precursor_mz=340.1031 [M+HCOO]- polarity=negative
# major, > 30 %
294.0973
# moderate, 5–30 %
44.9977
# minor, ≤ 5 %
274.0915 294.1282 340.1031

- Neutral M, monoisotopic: 295.1054
- Anyone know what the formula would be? C12H19F2NO3S
- Any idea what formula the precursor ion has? C13H20F2NO5S-
- Annotation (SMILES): CS(=O)(=O)C1(CNC(=O)C2CCCC(F)(F)C2)CC1
- Instrument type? Orbitrap ID-X
- CE: 15% (normalized)
